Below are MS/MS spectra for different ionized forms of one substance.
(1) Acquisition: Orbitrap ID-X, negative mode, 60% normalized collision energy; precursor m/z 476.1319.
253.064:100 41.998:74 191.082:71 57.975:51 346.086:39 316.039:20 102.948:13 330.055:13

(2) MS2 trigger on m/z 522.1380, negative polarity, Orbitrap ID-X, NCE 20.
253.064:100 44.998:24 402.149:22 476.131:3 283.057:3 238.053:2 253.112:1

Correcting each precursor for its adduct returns 477.1392 from 476.1319 as [M-H]-; 477.1398 from 522.1380 as [M+HCOO]-.
- Formula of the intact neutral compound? C22H27N3O5S2
- Fragment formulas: from the [M+HCOO]- precursor, 476.131 C22H26N3O5S2-; 253.064 C11H13N2O3S-
- Elucidated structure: CCCCN1C(SCC(=O)NCc2cccc(OC)c2OC)=NS(=O)(=O)c2ccccc21
